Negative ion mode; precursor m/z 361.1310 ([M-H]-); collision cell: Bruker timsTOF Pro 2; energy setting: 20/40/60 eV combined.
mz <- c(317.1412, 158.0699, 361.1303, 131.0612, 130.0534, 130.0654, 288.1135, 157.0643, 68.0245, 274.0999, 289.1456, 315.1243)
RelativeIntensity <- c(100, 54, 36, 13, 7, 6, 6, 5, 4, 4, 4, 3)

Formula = C20H18N4O3
Smiles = C(=O)(c1ccc(-n2cncn2)cc1C)N1Cc2ccccc2CC1C(=O)O
